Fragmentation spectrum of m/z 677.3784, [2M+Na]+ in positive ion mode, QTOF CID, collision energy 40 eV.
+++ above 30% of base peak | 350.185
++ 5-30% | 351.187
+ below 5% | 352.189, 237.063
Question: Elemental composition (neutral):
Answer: C19H25N3O2
Question: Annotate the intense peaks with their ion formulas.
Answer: 350.185 C19H25N3NaO2+, 237.063 C12H10N2NaO2+
Question: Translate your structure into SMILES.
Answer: CN(C(=O)NCCc1coc(-c2ccccc2)n1)C1CCCCC1
